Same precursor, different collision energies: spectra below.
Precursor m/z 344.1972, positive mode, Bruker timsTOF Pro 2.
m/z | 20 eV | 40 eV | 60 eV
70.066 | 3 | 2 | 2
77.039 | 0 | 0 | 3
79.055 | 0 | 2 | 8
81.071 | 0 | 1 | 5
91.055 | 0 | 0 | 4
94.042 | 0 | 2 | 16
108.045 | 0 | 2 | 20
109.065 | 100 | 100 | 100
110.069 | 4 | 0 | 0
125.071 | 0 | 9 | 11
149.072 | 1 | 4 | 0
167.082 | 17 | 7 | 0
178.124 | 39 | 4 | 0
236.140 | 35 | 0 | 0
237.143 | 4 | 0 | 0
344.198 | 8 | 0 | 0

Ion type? [M+H]+. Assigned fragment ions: 236.140 C12H18N3O2+, 178.124 C11H16NO+, 167.082 C8H11N2O2+, 125.071 C6H9N2O+, 109.065 C7H9O+, 108.045 C6H6NO+. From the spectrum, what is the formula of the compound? C19H25N3O3. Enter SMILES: CCc1ccc(CN2CCC(Oc3ccnc(CNC(C)=O)c3)C2)o1.
